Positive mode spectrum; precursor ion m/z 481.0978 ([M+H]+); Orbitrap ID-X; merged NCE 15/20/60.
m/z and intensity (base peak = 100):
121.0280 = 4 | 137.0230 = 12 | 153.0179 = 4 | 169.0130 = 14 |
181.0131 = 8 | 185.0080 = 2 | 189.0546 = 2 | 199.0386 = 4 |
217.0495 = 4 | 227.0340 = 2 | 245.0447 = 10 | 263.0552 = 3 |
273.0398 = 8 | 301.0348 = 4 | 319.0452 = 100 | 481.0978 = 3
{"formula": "C21H20O13", "smiles": "O=c1c(O)c(-c2ccc(O)c(O)c2)oc2cc(OC3OC(CO)C(O)C(O)C3O)c(O)c(O)c12", "name": "Quercetagitrin"}
